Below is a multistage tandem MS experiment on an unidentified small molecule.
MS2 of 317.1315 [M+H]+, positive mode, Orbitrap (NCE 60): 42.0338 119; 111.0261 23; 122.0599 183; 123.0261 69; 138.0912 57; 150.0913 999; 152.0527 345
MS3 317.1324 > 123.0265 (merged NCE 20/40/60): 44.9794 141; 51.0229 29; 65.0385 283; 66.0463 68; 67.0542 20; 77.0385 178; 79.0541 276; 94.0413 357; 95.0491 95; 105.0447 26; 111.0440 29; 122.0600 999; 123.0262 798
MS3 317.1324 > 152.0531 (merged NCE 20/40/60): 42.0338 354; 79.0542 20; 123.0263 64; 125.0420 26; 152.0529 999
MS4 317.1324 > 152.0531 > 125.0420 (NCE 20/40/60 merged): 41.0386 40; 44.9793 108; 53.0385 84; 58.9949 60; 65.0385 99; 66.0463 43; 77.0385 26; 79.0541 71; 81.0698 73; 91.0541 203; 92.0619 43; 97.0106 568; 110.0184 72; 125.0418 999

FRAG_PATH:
C17H21N2O2S+ -(C10H14N2O2)-> C7H7S+
C17H21N2O2S+ -(C9H11NO2)-> C8H10NS+ -(CHN)-> C7H9S+
formula: C17H20N2O2S
smiles: C1CN(CC(=O)Nc2ccc(OCC)cc2)Cc2ccsc21
